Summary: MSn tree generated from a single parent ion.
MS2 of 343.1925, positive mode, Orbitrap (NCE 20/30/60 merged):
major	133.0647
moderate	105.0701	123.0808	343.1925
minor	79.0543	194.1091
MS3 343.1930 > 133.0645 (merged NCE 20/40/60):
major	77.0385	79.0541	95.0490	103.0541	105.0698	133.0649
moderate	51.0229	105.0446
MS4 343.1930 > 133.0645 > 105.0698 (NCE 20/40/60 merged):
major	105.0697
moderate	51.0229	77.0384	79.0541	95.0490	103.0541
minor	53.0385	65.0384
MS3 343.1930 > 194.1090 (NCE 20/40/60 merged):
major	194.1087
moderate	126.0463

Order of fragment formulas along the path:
C19H24FN4O+ -(C10H15FN4)-> C9H9O+ -(CO)-> C8H9+
C19H24FN4O+ -(C9H11NO)-> C10H13FN3+
Adduct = [M+H]+
Formula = C19H23FN4O
Smiles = Cc1ccc(C(=O)NCC2CCN(c3ncc(F)cn3)CC2)c(C)c1
